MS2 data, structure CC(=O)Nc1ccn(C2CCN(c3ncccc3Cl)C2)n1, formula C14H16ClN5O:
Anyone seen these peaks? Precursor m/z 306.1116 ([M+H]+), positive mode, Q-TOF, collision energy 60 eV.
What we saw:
[
- 111.996 | 999
- 166.030 | 309
- 153.022 | 231
- 165.022 | 181
- 76.018 | 170
- 141.022 | 119
- 130.053 | 111
- 145.077 | 102
- 118.057 | 95
- 181.053 | 90
- 131.061 | 85
- 129.022 | 82
- 117.058 | 77
- 139.007 | 60
- 179.038 | 55
- 164.028 | 44
]
